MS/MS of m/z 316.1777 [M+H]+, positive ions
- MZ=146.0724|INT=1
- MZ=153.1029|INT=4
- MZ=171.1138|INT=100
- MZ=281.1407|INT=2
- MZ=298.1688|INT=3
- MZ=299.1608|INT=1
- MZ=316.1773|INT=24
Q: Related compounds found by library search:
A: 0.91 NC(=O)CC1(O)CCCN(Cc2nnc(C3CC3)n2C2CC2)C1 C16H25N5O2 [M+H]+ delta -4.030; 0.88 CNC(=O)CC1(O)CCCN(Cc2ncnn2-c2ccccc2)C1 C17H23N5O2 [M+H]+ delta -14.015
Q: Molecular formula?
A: C16H21N5O2
Q: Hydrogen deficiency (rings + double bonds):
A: 9
Q: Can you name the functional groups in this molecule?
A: amide, alcohol, tertiary amine, benzene ring, piperidine
Q: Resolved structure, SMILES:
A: c1(-n2cnnc2CN2CCCC(O)(CC(N)=O)C2)ccccc1
Q: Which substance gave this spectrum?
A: 2-{3-hydroxy-1-[(4-phenyl-4H-1,2,4-triazol-3-yl)methyl]piperidin-3-yl}acetamide
Q: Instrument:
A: Bruker timsTOF Pro 2
Q: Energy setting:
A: 20 eV
Q: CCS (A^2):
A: 173.3
